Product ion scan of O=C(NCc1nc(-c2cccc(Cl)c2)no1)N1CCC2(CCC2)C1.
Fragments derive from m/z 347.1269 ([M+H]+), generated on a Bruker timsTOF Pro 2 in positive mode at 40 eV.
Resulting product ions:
# m/e	Intensity %
67.054	20
77.039	3
79.054	3
81.070	14
91.054	4
93.070	18
95.086	100
109.065	8
110.097	5
138.092	10
179.001	4
